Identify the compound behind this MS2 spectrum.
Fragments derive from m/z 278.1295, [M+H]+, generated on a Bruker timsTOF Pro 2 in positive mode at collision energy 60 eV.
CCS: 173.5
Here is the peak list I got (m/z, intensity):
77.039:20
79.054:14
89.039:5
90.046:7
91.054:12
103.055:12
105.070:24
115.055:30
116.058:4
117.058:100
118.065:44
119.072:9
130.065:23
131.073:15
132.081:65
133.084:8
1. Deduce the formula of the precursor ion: C17H16N3O+
2. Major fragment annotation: 132.081 C9H10N+, 118.065 C8H8N+, 117.058 C8H7N+
3. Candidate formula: C17H15N3O
4. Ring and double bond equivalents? 12
5. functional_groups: amide, aniline nitrogen, nitrile, benzene ring
6. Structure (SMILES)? N#Cc1cccc(NC(=O)CN2CCc3ccccc32)c1
